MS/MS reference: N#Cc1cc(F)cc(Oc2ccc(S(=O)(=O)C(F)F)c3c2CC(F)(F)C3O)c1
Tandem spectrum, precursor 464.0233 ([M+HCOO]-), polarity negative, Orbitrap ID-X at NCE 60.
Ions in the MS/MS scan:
|m/z (Th)|rel. int. [%]|
|:---|:---|
|136.0199|100|
|145.0291|4|
|163.0197|28|
|216.0447|4|
|236.0508|13|
|244.0395|30|
|262.0499|4|
|263.0378|3|
|264.0455|26|
|282.0362|8|
|284.0517|18|
|347.0056|3|
